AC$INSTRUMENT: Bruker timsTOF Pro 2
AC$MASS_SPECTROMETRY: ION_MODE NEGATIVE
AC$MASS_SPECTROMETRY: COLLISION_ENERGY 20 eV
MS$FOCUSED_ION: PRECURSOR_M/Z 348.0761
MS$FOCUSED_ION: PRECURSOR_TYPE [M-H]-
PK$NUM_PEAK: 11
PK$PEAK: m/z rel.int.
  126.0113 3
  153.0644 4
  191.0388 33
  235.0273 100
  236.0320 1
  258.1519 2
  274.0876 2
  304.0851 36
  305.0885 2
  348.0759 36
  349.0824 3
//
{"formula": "C16H16ClN3O4", "fragments": "304.0851 C15H15ClN3O2-, 191.0388 C10H8ClN2-", "rdbe": "10", "name": "4-[1-(2-chlorophenyl)-5-methyl-1H-pyrazole-4-carbonyl]morpholine-3-carboxylic acid", "smiles": "Cc1c(C(=O)N2CCOCC2C(=O)O)cnn1-c1ccccc1Cl"}
